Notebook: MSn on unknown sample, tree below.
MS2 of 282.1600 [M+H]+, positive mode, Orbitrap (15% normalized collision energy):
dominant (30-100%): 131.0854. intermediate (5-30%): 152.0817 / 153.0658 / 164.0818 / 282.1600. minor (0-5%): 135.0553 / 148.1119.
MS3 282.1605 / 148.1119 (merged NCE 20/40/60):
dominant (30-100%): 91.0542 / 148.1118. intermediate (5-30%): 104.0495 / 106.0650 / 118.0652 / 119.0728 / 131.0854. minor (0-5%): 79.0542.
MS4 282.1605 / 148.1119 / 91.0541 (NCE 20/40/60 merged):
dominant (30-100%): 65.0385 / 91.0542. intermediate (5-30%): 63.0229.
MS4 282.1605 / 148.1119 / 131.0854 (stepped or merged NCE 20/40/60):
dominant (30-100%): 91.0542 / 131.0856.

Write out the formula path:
C17H20N3O+, minus C7H6N2O gives C10H14N+, minus C3H7N gives C7H7+
C17H20N3O+, minus C7H6N2O gives C10H14N+, minus H3N gives C10H11+
Which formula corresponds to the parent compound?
C17H19N3O
Output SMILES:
O=C(NC(c1ccccc1)C1CC1)c1cc(C2CC2)[nH]n1
